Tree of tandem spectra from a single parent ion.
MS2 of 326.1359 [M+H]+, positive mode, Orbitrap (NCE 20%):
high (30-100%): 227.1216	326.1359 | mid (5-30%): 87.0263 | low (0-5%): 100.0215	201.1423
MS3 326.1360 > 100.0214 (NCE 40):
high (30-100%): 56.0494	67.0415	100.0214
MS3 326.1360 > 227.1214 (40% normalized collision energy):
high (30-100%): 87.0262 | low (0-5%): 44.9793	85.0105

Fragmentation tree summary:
C15H24N3OS2+ -(C11H18N2OS)-> C4H6NS+
C15H24N3OS2+ -(C4H5NS)-> C11H19N2OS+
Q: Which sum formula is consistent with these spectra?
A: C15H23N3OS2
Q: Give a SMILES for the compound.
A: O=C(NCC1CCN(C2CCSC2)CC1)Nc1cccs1
